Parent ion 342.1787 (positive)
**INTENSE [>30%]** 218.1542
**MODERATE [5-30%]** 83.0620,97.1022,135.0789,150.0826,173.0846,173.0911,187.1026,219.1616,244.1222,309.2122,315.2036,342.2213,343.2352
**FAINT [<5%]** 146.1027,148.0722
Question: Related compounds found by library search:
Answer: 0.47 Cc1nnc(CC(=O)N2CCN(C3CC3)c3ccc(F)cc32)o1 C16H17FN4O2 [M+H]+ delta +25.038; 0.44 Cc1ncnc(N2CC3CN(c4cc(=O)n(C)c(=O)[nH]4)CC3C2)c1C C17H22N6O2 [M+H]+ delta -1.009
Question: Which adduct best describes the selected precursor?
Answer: [M+Na]+
Question: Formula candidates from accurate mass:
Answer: C17H25N3O3 (-0.4 ppm), C11H26N7O2P (+2.9 ppm), C17H28ClF2N (+5.2 ppm), C15H22FN7 (-8.1 ppm); 16 CHNOPSFCl formulas within 10 ppm
Question: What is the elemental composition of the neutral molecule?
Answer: C17H25N3O3
Question: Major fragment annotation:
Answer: 219.1616 C14H21NO+, 218.1542 C14H20NO+, 173.0846 C11H11NO+, 97.1022 C7H13+, 83.0620 C4H7N2+
Question: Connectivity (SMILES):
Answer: c1cc(C)cc(OC2CCN(CCC(=O)NC(N)=O)CC2)c1C
Question: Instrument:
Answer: Bruker timsTOF Pro 2
Question: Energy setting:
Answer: 40 eV
Question: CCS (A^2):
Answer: 189.7
